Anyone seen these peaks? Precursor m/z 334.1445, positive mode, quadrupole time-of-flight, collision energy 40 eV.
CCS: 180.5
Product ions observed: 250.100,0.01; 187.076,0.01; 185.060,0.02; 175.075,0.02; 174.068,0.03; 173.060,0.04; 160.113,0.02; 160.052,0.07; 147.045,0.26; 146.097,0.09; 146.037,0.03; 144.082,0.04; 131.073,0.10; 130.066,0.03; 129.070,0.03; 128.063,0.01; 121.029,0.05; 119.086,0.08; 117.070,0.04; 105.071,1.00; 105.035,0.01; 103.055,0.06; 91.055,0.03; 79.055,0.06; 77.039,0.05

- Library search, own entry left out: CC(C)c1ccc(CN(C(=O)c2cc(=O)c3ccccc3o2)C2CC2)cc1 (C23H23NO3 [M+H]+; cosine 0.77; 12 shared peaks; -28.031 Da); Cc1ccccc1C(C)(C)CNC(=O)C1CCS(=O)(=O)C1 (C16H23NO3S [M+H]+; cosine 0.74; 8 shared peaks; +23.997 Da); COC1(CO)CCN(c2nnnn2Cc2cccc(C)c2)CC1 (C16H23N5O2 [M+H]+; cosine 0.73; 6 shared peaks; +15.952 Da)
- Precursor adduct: [M+H]+
- State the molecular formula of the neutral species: C21H19NO3
- Annotated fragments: 147.045 C9H7O2+, 146.097 C10H12N+, 131.073 C9H9N+, 105.071 C8H9+, 79.055 C6H7+
- Informative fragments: 91.055 = benzyl/tropylium; 77.039 = phenyl
- Enter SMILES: Cc1ccc(CN(C(=O)c2cc(=O)c3ccccc3o2)C2CC2)cc1
